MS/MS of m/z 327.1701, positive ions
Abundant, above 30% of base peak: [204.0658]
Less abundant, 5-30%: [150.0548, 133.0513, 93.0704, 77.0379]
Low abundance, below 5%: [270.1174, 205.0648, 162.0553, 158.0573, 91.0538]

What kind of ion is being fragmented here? [M+H]+. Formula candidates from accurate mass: C19H22N2O3 (-0.7 ppm), C19H25ClF2 (+4.7 ppm), C17H21F3N2O (+6.8 ppm); 40 CHNOPSFCl formulas within 10 ppm. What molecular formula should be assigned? C19H22N2O3. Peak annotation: 204.0658 C11H10NO3+; 150.0548 C8H8NO2+; 93.0704 C7H9+. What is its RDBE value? 10. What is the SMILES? COc1ccc(NC(=O)C2CC3C=CC2C3)c(C(=O)NC2CC2)c1. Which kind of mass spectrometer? Bruker timsTOF Pro 2. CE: 20/40/60 eV combined. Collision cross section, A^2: 270.4.
